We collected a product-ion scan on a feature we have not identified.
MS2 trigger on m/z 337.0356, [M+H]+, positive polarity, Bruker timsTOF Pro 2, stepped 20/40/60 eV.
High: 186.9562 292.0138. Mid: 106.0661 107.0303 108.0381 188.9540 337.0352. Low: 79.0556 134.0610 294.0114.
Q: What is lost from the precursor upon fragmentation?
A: CH3NO (formamide (or NH3 + CO)) to 292.0138
Q: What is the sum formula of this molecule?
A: C15H14BrFN2O
Q: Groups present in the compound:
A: amide, secondary amine, benzene ring, aryl fluoride, aryl bromide
Q: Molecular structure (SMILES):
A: NC(=O)C(NCc1ccc(F)cc1Br)c1ccccc1
